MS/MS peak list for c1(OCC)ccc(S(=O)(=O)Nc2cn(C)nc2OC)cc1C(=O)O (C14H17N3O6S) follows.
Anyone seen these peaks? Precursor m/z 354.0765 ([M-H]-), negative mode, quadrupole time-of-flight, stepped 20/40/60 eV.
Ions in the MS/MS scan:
S (over 30%): m/z 282.055 [C11H12N3O4S-], 266.060 [C11H12N3O3S-], 141.002 [C6H5O2S-], 139.994
M (5 to 30%): m/z 310.087 [C13H16N3O4S-], 251.037, 234.034 [C10H8N3O2S-], 168.996 [C7H5O3S-], 155.989 [C4H2N3O2S-], 121.030 [C7H5O2-], 108.022 [C4H2N3O-], 105.035 [C7H5O-], 92.027 [C4H2N3-], 76.032 [C6H4-]
W (up to 5%): m/z 295.064, 190.030, 185.027 [C8H9O3S-], 77.040 [C6H5-]
